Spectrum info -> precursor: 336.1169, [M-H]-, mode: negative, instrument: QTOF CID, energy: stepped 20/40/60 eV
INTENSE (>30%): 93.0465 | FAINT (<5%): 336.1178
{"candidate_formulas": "C16H17F2N3O3 (+1.1 ppm), C11H15N9O4 (-1.6 ppm), C10H22ClF2N3O5 (+7.6 ppm), C22H15N3O (+7.9 ppm), C14H19N5O3S (+9.8 ppm); 61 CHNOPSFCl formulas within 10 ppm", "formula": "C16H17F2N3O3", "groups": "methoxy, urea, benzene ring, pyridine", "smiles": "COc1ccc(CCNC(=O)Nc2ccncc2)cc1OC(F)F"}
